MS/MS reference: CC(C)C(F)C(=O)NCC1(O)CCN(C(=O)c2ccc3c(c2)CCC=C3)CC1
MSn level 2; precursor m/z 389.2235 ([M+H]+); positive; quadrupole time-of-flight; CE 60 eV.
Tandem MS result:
127.0545, 32; 128.0624, 82; 129.0700, 75; 157.0651, 100
Ion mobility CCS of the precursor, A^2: 203.1
